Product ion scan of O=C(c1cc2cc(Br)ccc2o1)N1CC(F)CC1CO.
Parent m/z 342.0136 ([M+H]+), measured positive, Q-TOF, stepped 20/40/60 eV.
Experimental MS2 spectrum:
strong (>30%): 166.9503 222.9395 342.0145 [C14H14BrFNO3+]
medium (5-30%): 102.0721 [C5H9FN+] 324.0029 [C14H12BrFNO2+]
weak (<5%): 88.0311 [C7H4+] 146.0614 [C6H9FNO2+]
CCS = 168.2
